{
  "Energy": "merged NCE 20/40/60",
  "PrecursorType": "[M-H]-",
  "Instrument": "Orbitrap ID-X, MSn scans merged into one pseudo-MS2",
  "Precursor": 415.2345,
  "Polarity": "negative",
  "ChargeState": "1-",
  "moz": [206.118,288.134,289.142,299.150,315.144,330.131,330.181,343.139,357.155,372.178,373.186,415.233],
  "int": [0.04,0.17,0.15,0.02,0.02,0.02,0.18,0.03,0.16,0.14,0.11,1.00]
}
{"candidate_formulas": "C18H36F3N2O3P (+0.5 ppm), C22H32N4O4 (-1.4 ppm), C22H38ClFN2S (-2.5 ppm); 36 CHNOPSFCl formulas within 5 ppm", "formula": "C22H32N4O4", "fragments": "373.186 C19H25N4O4-; 372.178 C19H24N4O4-; 357.155 C18H21N4O4-", "neutral_losses": "C3H6 (propene) to 373.186", "class": "Imidazopyrimidines / Purines and purine derivatives", "smiles": "O=c1c2[nH]c(C34CCC(CCC(=O)O)(CC3)CC4)nc2n(CCC)c(=O)n1CCC", "name": "Tonapofylline"}
